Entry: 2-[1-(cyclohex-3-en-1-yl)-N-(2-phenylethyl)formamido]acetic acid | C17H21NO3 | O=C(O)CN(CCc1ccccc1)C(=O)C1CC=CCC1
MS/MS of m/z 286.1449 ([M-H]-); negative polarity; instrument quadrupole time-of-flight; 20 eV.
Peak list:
+++ [> 30 %]: 138.093 [C8H12NO-],286.146 [C17H20NO3-],178.087 [C10H12NO2-] | ++ [5–30 %]: 182.083 [C9H12NO3-],91.055 [C7H7-],150.093 [C9H12NO-] | + [≤ 5 %]: 74.025 [C2H4NO2-]
